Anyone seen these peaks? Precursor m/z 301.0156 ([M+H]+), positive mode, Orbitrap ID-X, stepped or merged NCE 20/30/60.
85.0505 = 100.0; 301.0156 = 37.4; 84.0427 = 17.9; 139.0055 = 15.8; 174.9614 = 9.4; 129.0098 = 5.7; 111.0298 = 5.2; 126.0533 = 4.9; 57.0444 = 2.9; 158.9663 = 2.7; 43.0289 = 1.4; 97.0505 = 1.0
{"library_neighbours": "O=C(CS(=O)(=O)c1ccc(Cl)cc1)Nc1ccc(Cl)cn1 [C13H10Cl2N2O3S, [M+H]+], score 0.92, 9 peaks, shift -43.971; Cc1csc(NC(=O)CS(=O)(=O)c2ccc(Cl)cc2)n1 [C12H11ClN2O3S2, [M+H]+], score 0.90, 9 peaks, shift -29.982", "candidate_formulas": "C10H9ClN4O3S (-0.2 ppm), C6H12Cl2F2N2O5 (-2.7 ppm), C12H10Cl2F4 (-4.1 ppm); 36 CHNOPSFCl formulas within 5 ppm", "formula": "C10H9ClN4O3S", "fragments": "174.9614 C6H4ClO2S+; 126.0533 C4H6N4O+; 111.0298 C3H3N4O+; 85.0505 C2H5N4+; 84.0427 C2H4N4+", "smiles": "O=C(CS(=O)(=O)c1ccc(Cl)cc1)Nc1ncn[nH]1"}
